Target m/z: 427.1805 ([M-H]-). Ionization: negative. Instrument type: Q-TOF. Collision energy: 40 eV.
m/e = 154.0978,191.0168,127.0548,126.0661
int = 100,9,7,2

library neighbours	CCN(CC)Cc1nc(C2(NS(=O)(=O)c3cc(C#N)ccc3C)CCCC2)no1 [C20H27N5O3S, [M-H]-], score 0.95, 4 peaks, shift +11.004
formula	C22H28N4O3S
fragments	191.0168 C10H7O2S-; 154.0978 C7H12N3O-
groups	tertiary amine; sulfonamide; benzene ring
smiles	c1ccc(S(=O)(=O)NC2(c3noc(CN(CC)CC)n3)CCCC2)c2ccccc12
